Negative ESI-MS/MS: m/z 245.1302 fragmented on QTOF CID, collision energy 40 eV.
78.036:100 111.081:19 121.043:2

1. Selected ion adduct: [M-H]-
2. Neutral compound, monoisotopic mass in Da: 246.1368
3. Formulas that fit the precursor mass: C7H18N8S (-0.2 ppm), C11H19FN2O3 (-2.0 ppm), C14H18N2O2 (+2.6 ppm), C13H23ClO2 (-4.8 ppm), C9H18F4N2O (+7.9 ppm); 8 CHNOPSFCl formulas within 10 ppm
4. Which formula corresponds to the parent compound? C14H18N2O2
5. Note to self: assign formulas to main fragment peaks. 111.081 C7H11O-, 78.036 C5H4N-
6. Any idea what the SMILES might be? C=C(C)C1OCCC1CNC(=O)c1ccncc1
